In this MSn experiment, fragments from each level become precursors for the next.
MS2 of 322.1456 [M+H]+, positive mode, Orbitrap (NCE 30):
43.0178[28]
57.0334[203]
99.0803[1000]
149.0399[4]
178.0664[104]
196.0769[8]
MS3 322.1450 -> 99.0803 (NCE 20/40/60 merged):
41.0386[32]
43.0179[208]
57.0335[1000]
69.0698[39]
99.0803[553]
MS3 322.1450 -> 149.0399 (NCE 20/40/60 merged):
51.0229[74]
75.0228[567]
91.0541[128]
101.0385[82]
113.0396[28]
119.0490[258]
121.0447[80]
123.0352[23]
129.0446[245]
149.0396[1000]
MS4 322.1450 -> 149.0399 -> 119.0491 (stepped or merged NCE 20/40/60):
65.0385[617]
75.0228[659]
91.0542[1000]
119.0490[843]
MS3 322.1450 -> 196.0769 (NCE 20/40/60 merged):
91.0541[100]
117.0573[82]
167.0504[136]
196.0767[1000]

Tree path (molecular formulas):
C17H21FNO4+ -(C11H10FNO3)-> C6H11O+
C17H21FNO4+ -(C8H15NO3)-> C9H6FO+
C17H21FNO4+ -(C7H10O2)-> C10H11FNO2+
{"formula": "C17H20FNO4", "name": "6-fluoro-2-(3-methyloxane-3-carbonyl)-1,2,3,4-tetrahydroisoquinoline-7-carboxylic acid", "smiles": "CC1(C(=O)N2CCc3cc(F)c(C(=O)O)cc3C2)CCCOC1"}
